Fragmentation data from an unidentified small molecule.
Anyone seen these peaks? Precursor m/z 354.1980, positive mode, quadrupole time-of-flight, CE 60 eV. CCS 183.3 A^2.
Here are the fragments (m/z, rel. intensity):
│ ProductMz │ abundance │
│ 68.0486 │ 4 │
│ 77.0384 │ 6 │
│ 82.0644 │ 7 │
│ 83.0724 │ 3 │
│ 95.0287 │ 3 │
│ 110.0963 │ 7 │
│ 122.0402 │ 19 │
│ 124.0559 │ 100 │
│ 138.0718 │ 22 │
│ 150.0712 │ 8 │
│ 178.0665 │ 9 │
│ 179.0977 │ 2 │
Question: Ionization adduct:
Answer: [M+H]+
Question: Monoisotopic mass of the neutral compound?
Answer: 353.1903
Question: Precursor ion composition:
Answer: C21H25FN3O+
Question: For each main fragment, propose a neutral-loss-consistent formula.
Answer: 178.0665 C10H9FNO+; 150.0712 C9H9FN+; 138.0718 C8H9FN+; 124.0559 C7H7FN+; 122.0402 C7H5FN+
Question: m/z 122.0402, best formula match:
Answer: C7H5FN+
Question: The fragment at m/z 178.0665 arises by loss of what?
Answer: C11H16N2
Question: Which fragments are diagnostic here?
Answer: 77.0384 = phenyl
Question: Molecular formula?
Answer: C21H24FN3O
Question: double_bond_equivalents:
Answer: 11
Question: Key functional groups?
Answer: lactam; tertiary amine; aniline nitrogen; benzene ring; piperidine; aryl fluoride
Question: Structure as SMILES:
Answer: O=C1C(N2CCC(Nc3ccccc3)CC2)CCN1c1ccccc1F
